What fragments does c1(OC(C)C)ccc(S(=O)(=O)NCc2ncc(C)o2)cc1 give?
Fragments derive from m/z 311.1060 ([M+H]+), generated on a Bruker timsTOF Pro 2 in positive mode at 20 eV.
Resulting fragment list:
93.0336; 5 <C6H5O+> | 96.0445; 82 <C5H6NO+> | 109.0286; 3 | 156.9957; 100 <C6H5O3S+> | 183.0478; 6 <C9H11O2S+> | 188.0713; 4 | 199.0429; 89 <C9H11O3S+> | 232.1333; 4 | 252.0325; 3 <C11H10NO4S+> | 293.0961; 8 <C14H17N2O3S+> | 294.0800; 2 <C14H16NO4S+> | 311.1063; 76 <C14H19N2O4S+>
CCS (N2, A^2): 176.6
